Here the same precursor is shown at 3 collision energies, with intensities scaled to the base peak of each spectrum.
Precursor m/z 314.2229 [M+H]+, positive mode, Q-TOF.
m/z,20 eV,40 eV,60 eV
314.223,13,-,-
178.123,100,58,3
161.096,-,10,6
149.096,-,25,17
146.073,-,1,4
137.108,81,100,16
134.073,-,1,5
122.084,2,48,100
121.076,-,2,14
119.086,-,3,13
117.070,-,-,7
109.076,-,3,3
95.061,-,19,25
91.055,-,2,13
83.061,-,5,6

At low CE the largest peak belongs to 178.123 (C11H16NO+); by high CE, 122.084 (C7H10N2+) is largest.
FRAGMENTS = 178.123 C11H16NO+; 161.096 C11H13O+; 149.096 C10H13O+; 137.108 C8H13N2+; 122.084 C7H10N2+; 121.076 C7H9N2+; 119.086 C9H11+; 91.055 C7H7+
FORMULA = C19H27N3O
SMILES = COc1cccc2c1CCN(Cc1c[nH]nc1C(C)(C)C)CC2
